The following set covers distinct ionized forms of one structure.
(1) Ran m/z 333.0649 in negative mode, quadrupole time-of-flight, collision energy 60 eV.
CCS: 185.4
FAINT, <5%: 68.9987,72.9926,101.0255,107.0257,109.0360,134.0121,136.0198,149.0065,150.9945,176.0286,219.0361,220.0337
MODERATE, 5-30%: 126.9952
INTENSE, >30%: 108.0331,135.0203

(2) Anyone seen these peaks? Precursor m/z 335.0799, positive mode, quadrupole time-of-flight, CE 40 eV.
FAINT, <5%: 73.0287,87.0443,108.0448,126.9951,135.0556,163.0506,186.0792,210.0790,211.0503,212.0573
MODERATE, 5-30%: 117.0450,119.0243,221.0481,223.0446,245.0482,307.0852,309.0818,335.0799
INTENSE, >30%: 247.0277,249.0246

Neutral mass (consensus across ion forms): 334.0722 from 333.0649 as [M-H]-; 334.0726 from 335.0799 as [M+H]+
Anyone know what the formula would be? C16H15ClN2O4
Fragment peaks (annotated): from the [M+H]+ precursor, 307.0852 C15H16ClN2O3+; 247.0277 C12H8ClN2O2+; 245.0482 C13H10ClN2O+; 221.0481 C11H10ClN2O+; 117.0450 C7H5N2+
Connectivity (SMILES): O=C(Nc1ccc(Oc2ccc(Cl)cc2)nc1)C1COCCO1
What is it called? N-[6-(4-chlorophenoxy)pyridin-3-yl]-1,4-dioxane-2-carboxamide
